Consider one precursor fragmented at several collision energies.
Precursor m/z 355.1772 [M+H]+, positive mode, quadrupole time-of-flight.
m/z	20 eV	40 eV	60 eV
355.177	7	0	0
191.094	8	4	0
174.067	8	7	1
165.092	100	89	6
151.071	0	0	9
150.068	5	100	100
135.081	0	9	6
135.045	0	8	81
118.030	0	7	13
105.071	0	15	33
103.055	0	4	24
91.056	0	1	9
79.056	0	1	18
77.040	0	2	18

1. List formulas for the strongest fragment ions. 165.092 C10H13O2+, 135.045 C8H7O2+, 105.071 C8H9+, 103.055 C8H7+, 79.056 C6H7+, 77.040 C6H5+
2. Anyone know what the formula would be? C19H22N4O3
3. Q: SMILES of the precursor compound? CCn1nnc2cc(C(=O)NC(C)c3cc(OC)ccc3OC)ccc21
